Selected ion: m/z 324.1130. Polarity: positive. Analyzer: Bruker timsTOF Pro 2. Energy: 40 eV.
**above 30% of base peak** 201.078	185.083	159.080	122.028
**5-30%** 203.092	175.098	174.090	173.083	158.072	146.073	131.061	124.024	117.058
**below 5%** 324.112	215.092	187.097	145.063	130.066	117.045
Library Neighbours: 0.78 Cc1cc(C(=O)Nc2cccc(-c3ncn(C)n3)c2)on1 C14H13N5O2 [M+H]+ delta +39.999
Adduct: [M+H]+
Candidate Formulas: C13H17N5O3S (+1.6 ppm), C14H18N3O4P (+6.9 ppm), C13H14FN5O4 (+8.5 ppm), C10H21N5O3S2 (-8.8 ppm); 56 CHNOPSFCl formulas within 10 ppm
Formula: C13H17N5O3S
Precursor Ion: C13H18N5O3S+
Fragments: 201.078 C10H9N4O+; 185.083 C10H9N4+; 175.098 C9H11N4+; 158.072 C9H8N3+; 122.028 C3H8NO2S+
Groups: amide, sulfonamide, pyridine, pyrazole
Smiles: CN(CC(=O)NCc1ccnc(-n2cccn2)c1)S(C)(=O)=O
Name: 2-(N-methylmethanesulfonamido)-N-{[2-(1H-pyrazol-1-yl)pyridin-4-yl]methyl}acetamide
